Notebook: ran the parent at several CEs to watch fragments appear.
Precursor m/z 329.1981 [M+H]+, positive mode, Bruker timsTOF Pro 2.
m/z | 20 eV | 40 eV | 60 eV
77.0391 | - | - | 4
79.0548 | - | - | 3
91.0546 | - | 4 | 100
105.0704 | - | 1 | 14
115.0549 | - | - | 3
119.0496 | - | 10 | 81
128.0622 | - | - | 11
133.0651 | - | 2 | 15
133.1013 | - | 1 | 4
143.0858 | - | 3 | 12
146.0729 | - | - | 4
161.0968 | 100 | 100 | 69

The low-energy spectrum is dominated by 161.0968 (C11H13O+), the high-energy spectrum by 91.0546 (C7H7+).
fragments: 161.0968 C11H13O+; 143.0858 C11H11+; 133.0651 C9H9O+; 128.0622 C10H8+; 119.0496 C8H7O+; 105.0704 C8H9+; 91.0546 C7H7+
formula: C18H24N4O2
smiles: CC1(C)Cc2cc(CN3CCC(O)(Cn4ccnn4)C3)ccc2O1
